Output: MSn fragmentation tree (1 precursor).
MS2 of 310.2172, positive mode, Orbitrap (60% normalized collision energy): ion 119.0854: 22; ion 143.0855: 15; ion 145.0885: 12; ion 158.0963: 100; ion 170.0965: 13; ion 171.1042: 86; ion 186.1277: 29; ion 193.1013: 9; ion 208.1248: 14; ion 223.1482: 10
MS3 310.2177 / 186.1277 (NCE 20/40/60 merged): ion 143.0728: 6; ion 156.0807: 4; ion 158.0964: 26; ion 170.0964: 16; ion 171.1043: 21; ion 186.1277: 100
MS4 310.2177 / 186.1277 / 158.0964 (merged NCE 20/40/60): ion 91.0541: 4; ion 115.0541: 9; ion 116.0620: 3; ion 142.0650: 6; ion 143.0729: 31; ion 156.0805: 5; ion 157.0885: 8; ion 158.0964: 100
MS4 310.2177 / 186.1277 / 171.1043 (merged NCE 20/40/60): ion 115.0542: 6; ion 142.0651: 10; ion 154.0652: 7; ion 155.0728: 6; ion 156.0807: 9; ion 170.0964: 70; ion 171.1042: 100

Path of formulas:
C21H28NO+, minus C8H12O gives C13H16N+, minus C2H4 gives C11H12N+
C21H28NO+, minus C8H12O gives C13H16N+, minus CH3 gives C12H13N+
Precursor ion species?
[M+H]+
Candidate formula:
C21H27NO
SMILES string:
Cc1cc(C)cc(C(O)(c2cc(C)cc(C)c2)C2CCCN2)c1
